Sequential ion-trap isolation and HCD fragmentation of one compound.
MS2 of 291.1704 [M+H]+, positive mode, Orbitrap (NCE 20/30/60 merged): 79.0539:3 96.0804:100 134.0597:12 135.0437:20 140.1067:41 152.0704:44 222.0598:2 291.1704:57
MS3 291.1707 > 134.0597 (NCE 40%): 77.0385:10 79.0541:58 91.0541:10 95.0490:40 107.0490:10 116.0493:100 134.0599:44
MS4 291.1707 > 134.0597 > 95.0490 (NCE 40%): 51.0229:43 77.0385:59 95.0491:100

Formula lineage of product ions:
C16H23N2O3+ -(C8H15NO2)-> C8H8NO+ -(C2HN)-> C6H7O+
formula	C16H22N2O3
smiles	c1(CNC(=O)CCC2CCCNC2)ccccc1C(=O)O
